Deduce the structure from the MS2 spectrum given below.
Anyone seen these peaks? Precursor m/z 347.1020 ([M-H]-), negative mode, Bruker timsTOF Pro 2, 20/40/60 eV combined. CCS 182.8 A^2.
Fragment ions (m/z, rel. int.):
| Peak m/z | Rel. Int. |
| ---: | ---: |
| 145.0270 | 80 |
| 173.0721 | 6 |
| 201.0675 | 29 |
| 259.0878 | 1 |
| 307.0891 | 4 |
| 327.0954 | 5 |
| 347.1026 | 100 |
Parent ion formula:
C18H14F3N2O2-
Elemental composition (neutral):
C18H15F3N2O2
Give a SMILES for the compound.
C1CC(=O)N(c2cccc(NC(=O)c3ccccc3C(F)(F)F)c2)C1
Name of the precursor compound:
N-[3-(2-oxopyrrolidin-1-yl)phenyl]-2-(trifluoromethyl)benzamide
